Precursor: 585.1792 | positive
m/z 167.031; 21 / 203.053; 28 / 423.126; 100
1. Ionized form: [M+Na]+
2. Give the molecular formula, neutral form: C24H34O15
3. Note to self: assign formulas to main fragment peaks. 423.126 C18H24NaO10+; 203.053 C6H12NaO6+; 167.031 C6H8NaO4+
4. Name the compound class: Phenylpropanoids and polyketides > Cinnamic acids and derivatives
5. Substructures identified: ester; alcohol; methoxy; glycoside; benzene ring
6. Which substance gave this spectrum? Glomeratose A
7. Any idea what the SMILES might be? COc1cc(C=CC(=O)OC2C(O)C(CO)OC2(CO)OC2OC(CO)C(O)C(O)C2O)cc(OC)c1OC
8. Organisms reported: Polygala sibirica, Polygala glomerata, among others
9. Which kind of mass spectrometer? Orbitrap ID-X
10. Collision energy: NCE 45%
